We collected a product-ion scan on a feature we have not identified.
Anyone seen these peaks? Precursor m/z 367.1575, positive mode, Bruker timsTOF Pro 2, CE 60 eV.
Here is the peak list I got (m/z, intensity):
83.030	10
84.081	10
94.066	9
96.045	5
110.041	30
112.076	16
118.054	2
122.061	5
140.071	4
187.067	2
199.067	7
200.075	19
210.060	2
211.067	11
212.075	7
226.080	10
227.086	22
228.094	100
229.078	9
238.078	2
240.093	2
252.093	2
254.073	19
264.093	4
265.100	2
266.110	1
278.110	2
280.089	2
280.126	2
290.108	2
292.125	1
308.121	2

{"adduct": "[M+H]+", "fragments": "254.073 C14H9FN3O+; 228.094 C13H11FN3+; 226.080 C13H9FN3+; 212.075 C13H9FN2+; 211.067 C13H8FN2+; 140.071 C7H10NO2+; 112.076 C6H10NO+; 84.081 C5H10N+", "formula": "C20H19FN4O2", "rdbe": "13", "smiles": "CN1CCC(C(=O)Nc2ccc(-c3nc4cc(F)ccc4[nH]3)cc2)CC1=O"}
